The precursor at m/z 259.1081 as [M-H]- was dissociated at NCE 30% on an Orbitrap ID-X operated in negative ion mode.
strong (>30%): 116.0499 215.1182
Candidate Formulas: C10H20F3O2P (+0.3 ppm), C11H20ClF3O (-0.4 ppm), C9H16F4N2O2 (+2.3 ppm), C14H16N2O3 (-2.8 ppm), C14H19ClF2 (+4.0 ppm); 10 CHNOPSFCl formulas within 5 ppm
Formula: C14H16N2O3
Fragments: 215.1182 C13H15N2O-
Class: Organic acids and derivatives > Carboxylic acids and derivatives > Amino acids, peptides, and analogues
Smiles: CCCC(NC(=O)c1cc2ccccc2[nH]1)C(=O)O
